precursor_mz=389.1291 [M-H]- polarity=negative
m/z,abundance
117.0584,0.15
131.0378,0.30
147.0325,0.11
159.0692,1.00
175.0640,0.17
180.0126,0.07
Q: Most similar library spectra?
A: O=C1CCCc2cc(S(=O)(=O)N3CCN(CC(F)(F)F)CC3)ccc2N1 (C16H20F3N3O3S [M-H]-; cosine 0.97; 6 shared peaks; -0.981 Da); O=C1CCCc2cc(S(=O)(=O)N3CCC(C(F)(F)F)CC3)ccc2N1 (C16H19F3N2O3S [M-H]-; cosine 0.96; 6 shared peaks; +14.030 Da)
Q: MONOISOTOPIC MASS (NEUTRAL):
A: 390.1362
Q: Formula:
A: C18H22N4O4S
Q: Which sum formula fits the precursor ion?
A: C18H21N4O4S-
Q: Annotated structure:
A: O=C1CCCc2cc(S(=O)(=O)N3CCN(Cc4ccon4)CC3)ccc2N1
Q: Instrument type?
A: Bruker timsTOF Pro 2
Q: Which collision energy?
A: 60 eV
Q: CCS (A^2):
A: 183.3
